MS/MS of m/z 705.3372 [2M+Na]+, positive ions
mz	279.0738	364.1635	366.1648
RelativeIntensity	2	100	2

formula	C19H23N3O3
smiles	O=C(NCc1cccc(C(=O)NCc2ccco2)c1)NCC1CCC1
instrument	Bruker timsTOF Pro 2
collision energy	20/40/60 eV combined
ccs	264.8
